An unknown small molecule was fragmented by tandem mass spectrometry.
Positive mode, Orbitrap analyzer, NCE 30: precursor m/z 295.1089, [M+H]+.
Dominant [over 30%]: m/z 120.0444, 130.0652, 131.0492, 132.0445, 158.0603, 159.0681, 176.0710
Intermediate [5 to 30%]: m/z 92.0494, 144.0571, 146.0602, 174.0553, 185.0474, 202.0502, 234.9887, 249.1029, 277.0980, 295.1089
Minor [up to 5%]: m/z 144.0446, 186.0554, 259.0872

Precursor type [M+H]+; M(neutral) = 295.1089 - 1.0073 = 294.1016 Da.
21 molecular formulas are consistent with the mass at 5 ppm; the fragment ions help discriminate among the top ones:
C14H15FN2O4 +0.1 ppm, 97%
C10H14N8OS +1.7 ppm, 96%
C8H16FN6O3P +3.6 ppm, 94%
C17H14N2O3 +4.0 ppm, 99%
The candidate C17H14N2O3 wins on explained fragment intensity; error +4.0 ppm, RDBE 12.
Fragment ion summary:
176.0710 C10H10NO2+, loss of C7H5NO
159.0681 C10H9NO+, loss of C7H6NO2
158.0603 C10H8NO+, loss of C7H7NO2
131.0492 C9H7O+, loss of C8H8N2O2
130.0652 C9H8N+, loss of C8H7NO3
Rough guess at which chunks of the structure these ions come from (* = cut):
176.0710 *C12CC1C(=NO)c1ccccc1O2
159.0681 *C1CC1(*)C(=O)Nc1ccccc1
Name: PHCCC; Formula: C17H14N2O3; SMILES: O=C(Nc1ccccc1)C12CC1C(=NO)c1ccccc1O2
Class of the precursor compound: Organoheterocyclic compounds > Benzopyrans > 1-benzopyrans
